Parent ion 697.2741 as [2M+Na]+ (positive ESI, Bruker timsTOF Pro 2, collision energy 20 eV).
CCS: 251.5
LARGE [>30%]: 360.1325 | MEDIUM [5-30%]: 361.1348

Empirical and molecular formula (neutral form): C19H19N3O3. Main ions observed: 360.1325 C19H19N3NaO3+.
